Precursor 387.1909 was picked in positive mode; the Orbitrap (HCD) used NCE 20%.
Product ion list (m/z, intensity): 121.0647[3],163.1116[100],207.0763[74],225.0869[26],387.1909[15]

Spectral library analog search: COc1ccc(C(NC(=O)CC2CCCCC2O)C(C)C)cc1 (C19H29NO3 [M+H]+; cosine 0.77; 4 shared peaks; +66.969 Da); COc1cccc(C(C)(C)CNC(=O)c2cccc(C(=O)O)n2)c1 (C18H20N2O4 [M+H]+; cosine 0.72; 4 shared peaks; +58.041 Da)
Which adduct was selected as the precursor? [M+H]+
What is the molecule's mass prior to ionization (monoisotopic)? 386.1842
Neutral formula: C21H26N2O5
Product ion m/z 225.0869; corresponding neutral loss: C11H14O
Which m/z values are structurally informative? 121.0647 = methoxybenzyl
Total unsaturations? 10
Compound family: Organoheterocyclic compounds > Benzoxazines > Benzoxazinones
Structure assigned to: Olodaterol
Putative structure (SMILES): COc1ccc(CC(C)(C)NCC(O)c2cc(O)cc3c2OCC(=O)N3)cc1
